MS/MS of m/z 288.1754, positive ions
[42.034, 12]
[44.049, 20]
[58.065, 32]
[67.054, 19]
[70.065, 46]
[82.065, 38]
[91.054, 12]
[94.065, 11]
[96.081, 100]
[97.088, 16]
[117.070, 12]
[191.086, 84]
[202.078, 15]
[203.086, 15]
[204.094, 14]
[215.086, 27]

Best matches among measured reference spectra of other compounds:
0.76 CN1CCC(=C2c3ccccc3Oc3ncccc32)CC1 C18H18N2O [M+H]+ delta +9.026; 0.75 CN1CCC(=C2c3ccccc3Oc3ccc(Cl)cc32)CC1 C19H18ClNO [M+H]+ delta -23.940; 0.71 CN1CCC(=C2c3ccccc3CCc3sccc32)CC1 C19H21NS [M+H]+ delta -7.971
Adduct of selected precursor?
[M+H]+
Candidate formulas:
C8H20F3N7O (-0.1 ppm), C18H22FNO (-1.5 ppm), C10H24ClF2N5 (-2.5 ppm), C21H21N (+2.5 ppm); 7 CHNOPSFCl formulas within 5 ppm
Which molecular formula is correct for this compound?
C21H21N
Can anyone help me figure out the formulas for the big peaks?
191.086 C15H11+, 96.081 C6H10N+, 70.065 C4H8N+
Report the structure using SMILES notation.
CN1CCC(=C2c3ccccc3C=Cc3ccccc32)CC1
Identify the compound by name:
Cyproheptadine
Instrument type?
Orbitrap ID-X
Which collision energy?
NCE 60
